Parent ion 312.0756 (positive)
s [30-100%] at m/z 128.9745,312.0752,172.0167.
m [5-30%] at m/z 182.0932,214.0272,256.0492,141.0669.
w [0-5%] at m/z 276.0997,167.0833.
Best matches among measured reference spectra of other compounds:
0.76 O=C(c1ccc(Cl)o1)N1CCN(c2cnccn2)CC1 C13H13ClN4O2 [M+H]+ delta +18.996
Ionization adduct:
[M+H]+
Monoisotopic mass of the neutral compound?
311.0673
Proposed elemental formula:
C13H14ClN3O4
If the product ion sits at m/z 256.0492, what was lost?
C3H4O
Output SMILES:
CCc1nnc(C2CN(C(=O)c3ccoc3Cl)CCO2)o1
MS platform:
Bruker timsTOF Pro 2
Energy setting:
20 eV
